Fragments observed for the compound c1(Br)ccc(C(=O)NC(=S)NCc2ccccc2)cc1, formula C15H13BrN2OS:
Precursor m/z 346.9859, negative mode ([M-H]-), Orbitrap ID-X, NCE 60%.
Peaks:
Intense (above 30% of base peak): [41.998, 78.918]
Moderate (5-30%): [57.975, 157.040, 197.955]
